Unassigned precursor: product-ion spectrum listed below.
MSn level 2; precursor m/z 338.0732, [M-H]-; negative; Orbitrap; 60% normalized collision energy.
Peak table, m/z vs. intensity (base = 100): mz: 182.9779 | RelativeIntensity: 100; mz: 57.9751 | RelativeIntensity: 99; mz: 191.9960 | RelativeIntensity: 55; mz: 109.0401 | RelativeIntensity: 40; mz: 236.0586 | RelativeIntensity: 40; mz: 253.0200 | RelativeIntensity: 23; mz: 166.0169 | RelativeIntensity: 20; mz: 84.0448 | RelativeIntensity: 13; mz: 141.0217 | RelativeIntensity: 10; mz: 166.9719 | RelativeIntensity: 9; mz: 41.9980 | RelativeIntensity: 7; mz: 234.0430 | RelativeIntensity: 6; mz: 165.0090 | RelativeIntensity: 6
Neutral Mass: 339.0808
Precursor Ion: C15H17ClN3O2S-
Fragments: 253.0200 C11H10ClN2OS-, 84.0448 C4H6NO-, 57.9751 CNS-
Diagnostic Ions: 41.9980 = cyanate
Formula: C15H18ClN3O2S
Rdbe: 8
Groups: amide; aniline nitrogen; benzene ring; aryl chloride
Smiles: CCCC(=O)Nc1ccc(Cl)c(NC(=S)NC(=O)C2CC2)c1
